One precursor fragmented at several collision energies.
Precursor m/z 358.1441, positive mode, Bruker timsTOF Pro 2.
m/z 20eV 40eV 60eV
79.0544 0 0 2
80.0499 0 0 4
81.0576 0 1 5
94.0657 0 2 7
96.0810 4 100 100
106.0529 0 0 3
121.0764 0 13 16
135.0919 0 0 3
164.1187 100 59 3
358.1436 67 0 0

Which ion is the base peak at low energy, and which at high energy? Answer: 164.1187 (C9H14N3+) and 96.0810 (C6H10N+), respectively.
- Adduct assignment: [M+H]+
- Assign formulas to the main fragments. 164.1187 C9H14N3+; 121.0764 C7H9N2+; 96.0810 C6H10N+
- Top-ranked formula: C18H20ClN5O
- Structural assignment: Clc1cccc(-c2noc(CCN3CCC(c4ncc[nH]4)CC3)n2)c1
